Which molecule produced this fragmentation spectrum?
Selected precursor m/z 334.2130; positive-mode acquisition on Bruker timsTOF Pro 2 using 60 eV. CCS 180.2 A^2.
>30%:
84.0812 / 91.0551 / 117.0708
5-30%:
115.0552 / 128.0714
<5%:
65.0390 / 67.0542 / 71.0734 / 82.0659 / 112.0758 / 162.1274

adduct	[M+H]+
precursor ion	C18H28N3O3+
diagnostic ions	91.0551 = benzyl/tropylium, 84.0812 = tetrahydropyridinium (piperidine type)
formula	C18H27N3O3
smiles	c1cccc(CC(CN(C)C)NC(=O)N2CCCC(C(=O)O)C2)c1
name	(3R)-1-{[1-(dimethylamino)-3-phenylpropan-2-yl]carbamoyl}piperidine-3-carboxylic acid
